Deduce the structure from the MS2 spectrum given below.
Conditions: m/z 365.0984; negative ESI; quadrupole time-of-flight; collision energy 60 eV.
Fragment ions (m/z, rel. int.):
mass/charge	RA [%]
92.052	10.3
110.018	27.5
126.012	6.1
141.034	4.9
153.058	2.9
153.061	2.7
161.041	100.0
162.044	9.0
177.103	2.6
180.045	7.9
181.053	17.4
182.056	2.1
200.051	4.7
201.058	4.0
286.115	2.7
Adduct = [M-H]-
Formula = C17H19FN2O4S
Smiles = COc1ccc(S(=O)(=O)Nc2ccc(C(=O)NC(C)C)cc2)c(F)c1
Name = 4-(2-fluoro-4-methoxybenzenesulfonamido)-N-(propan-2-yl)benzamide
